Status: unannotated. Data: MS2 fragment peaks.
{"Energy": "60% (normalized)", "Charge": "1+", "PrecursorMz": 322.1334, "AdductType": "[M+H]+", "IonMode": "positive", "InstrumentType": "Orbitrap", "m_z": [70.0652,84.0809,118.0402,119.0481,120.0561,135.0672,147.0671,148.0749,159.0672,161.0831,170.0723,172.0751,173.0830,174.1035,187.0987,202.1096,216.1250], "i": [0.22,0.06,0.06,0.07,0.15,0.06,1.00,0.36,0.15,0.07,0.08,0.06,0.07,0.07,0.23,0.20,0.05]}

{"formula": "C14H19N5O2S", "smiles": "Cc1nnsc1C(=O)N1CCN(Cc2c(C)noc2C)CC1"}
